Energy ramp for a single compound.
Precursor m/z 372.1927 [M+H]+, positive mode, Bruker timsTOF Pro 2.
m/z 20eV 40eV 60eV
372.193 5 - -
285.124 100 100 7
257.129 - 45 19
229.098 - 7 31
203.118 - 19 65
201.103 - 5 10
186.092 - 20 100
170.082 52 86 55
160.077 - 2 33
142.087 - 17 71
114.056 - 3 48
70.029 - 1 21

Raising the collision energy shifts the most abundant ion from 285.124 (C16H17N2O3+) to 186.092 (C12H12NO+).
FRAGMENTS	285.124 C16H17N2O3+; 257.129 C15H17N2O2+; 229.098 C13H13N2O2+; 203.118 C12H15N2O+; 201.103 C12H13N2O+; 186.092 C12H12NO+; 170.082 C8H12NO3+; 160.077 C10H10NO+
FORMULA	C20H25N3O4
SMILES	O=C(CCC(=O)N1CCC(c2nc3ccccc3o2)CC1)N1CCOCC1
